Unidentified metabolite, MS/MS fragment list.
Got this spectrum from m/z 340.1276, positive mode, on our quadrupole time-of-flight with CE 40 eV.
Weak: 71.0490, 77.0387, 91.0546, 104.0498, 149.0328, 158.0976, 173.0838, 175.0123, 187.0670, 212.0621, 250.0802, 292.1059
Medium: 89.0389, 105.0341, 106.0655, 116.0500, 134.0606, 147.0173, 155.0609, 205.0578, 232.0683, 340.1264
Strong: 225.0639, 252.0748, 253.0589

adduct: [M+H]+
formula: C16H16F3N3O2
smiles: CC1(NC(=O)c2ccc(Cn3ccc(C(F)(F)F)n3)cc2)COC1
